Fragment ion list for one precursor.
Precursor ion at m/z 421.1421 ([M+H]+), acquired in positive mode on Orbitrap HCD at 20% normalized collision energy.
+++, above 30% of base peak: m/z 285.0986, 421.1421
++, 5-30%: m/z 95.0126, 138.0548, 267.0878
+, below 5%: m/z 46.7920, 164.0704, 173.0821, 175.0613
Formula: C21H17FN6O3
Smiles: O=C(c1ccco1)N1CCN(c2ncncc2-c2nc(-c3ccccc3F)no2)CC1
